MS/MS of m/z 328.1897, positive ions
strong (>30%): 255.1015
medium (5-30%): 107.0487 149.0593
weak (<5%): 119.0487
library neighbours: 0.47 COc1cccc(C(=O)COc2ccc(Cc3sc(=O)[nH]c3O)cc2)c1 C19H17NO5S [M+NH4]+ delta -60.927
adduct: [M+H]+
formula: C20H25NO3
fragments: 255.1015 C16H15O3+; 149.0593 C9H9O2+; 119.0487 C8H7O+; 107.0487 C7H7O+
smiles: CC(C)(C)NCc1ccc(OCC2COc3ccccc3O2)cc1
instrument: Orbitrap ID-X
collision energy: NCE 20%
